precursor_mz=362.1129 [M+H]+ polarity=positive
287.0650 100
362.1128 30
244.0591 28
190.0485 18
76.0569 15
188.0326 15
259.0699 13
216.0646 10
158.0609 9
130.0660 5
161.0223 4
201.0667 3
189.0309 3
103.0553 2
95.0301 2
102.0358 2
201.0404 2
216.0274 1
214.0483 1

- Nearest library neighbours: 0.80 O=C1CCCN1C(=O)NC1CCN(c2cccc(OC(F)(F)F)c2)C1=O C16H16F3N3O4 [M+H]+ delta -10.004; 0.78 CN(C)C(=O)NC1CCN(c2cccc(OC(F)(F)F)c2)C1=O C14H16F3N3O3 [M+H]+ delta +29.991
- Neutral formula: C15H15F4N3O3
- Give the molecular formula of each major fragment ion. 287.0650 C12H10F3N2O3+; 158.0609 C7H9FNO2+; 130.0660 C6H9FNO+; 76.0569 C3H7FN+
- Please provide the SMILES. O=C(NC1CCN(c2cccc(OC(F)(F)F)c2)C1=O)N1CC(F)C1
- MS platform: Bruker timsTOF Pro 2
- CE: stepped 20/40/60 eV
- Collision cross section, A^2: 182.8
